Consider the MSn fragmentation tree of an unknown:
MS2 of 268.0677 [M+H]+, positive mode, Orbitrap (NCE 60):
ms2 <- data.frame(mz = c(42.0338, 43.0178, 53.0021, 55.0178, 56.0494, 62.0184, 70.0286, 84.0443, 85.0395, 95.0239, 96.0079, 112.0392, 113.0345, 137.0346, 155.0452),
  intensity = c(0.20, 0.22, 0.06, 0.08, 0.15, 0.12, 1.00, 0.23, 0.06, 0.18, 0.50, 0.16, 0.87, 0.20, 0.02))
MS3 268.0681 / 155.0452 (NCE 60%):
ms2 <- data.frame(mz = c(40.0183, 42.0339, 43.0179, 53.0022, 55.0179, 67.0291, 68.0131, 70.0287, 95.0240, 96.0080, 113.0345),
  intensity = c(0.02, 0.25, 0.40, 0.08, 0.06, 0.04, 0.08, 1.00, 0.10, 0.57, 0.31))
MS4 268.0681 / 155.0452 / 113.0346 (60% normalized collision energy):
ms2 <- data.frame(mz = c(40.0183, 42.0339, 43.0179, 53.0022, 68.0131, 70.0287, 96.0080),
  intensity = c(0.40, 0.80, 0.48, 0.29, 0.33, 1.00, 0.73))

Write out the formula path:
C9H10N5O5+, minus C3H3N3O2 gives C6H7N2O3+, minus C2H2O gives C4H5N2O2+
Formula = C9H9N5O5
Smiles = O1c2nc(=O)ccn2C2OC(CO)(N=[N+]=[N-])C(O)C12
